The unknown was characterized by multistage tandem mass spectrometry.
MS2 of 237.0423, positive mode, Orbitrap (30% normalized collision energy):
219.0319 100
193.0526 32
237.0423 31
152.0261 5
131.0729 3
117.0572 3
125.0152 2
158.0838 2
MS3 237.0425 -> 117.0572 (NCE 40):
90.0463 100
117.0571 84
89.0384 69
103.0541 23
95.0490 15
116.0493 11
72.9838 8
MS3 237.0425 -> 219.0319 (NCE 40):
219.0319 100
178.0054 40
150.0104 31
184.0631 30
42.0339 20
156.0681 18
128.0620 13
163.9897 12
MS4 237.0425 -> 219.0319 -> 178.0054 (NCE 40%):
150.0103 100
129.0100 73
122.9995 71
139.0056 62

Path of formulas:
C11H10ClN2O2+ -(H2O)-> C11H8ClN2O+ -(C2H3N)-> C9H5ClNO+
Q: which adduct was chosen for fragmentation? [M+H]+
Anyone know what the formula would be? C11H9ClN2O2
Propose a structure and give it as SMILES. Cn1cc(C(=O)O)c(-c2ccccc2Cl)n1
